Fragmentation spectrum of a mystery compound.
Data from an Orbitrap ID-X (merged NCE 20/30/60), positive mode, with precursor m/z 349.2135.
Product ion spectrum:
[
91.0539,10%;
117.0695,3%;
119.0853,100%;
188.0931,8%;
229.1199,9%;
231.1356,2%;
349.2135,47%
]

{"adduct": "[M+H]+", "formula": "C20H24N6", "smiles": "Cc1ccc(C)c(CN2CCN(c3ccc(-n4cccn4)nn3)CC2)c1", "name": "3-{4-[(2,5-dimethylphenyl)methyl]piperazin-1-yl}-6-(1H-pyrazol-1-yl)pyridazine"}
